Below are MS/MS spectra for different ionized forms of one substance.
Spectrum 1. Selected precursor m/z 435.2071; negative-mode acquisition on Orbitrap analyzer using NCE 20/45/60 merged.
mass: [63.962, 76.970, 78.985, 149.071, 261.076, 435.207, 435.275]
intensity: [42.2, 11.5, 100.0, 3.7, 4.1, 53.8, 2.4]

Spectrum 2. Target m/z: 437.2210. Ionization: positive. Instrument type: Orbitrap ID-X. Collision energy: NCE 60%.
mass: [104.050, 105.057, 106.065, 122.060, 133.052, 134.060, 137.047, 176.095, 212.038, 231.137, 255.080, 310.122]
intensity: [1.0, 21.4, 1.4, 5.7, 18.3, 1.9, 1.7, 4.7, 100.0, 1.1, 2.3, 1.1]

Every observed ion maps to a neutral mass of 436.2144 from 435.2071 as [M-H]-; 436.2137 from 437.2210 as [M+H]+.
Neutral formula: C21H32N4O4S. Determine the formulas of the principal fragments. from the [M+H]+ precursor, 212.038 C9H10NO3S+; 176.095 C10H12N2O+; 133.052 C8H7NO+; 122.060 C7H8NO+; 105.057 C7H7N+. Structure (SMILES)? Cc1ccc(C(=O)N2CCN(CC(=O)N3CCCCCC3)CC2)cc1NS(C)(=O)=O.
